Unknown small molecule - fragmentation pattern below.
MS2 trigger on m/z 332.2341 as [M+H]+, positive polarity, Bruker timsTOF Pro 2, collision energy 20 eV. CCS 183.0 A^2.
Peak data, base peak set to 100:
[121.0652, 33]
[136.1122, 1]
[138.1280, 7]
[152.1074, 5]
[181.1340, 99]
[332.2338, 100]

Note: [M+H]+ assumed; M = 332.2341 - 1.0073 = 331.2268 Da.
Neutral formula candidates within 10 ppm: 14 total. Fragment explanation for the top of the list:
C16H30FN3O3 -0.9 ppm, 78%
C19H29N3O2 +2.6 ppm, 100%
C12H26FN9O +7.2 ppm, 100%
Tie-break: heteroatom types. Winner C19H29N3O2 (+2.6 ppm, RDBE 7); runner-up C12H26FN9O needs more element kinds.
Interpreting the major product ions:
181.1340 C10H17N2O+, loss of C9H13NO
152.1074 C9H14NO+, loss of C10H16N2O
138.1280 C9H16N+, loss of C10H14N2O2
121.0652 C8H9O+, loss of C11H21N3O; methoxybenzyl
Portions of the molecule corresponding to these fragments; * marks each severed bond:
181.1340 *C(=O)NC1CCN(CC(=C)C)CC1
152.1074 *N(C)Cc1ccc(OC)cc1
138.1280 *C1CCN(CC(=C)C)CC1
121.0652 *Cc1ccc(OC)cc1
All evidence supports C19H29N3O2 with the connectivity C=C(C)CN1CCC(NC(=O)N(C)Cc2ccc(OC)cc2)CC1.
